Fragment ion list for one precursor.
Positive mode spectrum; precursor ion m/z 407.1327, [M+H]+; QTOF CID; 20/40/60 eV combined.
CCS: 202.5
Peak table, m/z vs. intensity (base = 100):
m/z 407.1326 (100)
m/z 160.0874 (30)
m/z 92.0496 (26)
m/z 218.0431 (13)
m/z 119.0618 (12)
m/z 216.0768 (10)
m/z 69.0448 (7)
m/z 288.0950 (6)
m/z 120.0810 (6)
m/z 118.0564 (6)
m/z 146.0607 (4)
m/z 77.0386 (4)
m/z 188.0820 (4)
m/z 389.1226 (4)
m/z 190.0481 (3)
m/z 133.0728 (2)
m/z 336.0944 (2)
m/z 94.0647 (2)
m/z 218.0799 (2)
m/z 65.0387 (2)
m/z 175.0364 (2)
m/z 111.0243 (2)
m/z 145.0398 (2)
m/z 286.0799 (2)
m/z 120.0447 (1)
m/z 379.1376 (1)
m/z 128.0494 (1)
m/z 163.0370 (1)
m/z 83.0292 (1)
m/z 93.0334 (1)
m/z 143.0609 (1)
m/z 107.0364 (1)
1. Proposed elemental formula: C19H17F3N4O3
2. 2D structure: CC1NC(C(=O)Nc2cccc(OCC(F)(F)F)c2)=NN(c2ccccc2)C1=O
3. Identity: 5-methyl-6-oxo-1-phenyl-N-[3-(2,2,2-trifluoroethoxy)phenyl]-1,4,5,6-tetrahydro-1,2,4-triazine-3-carboxamide
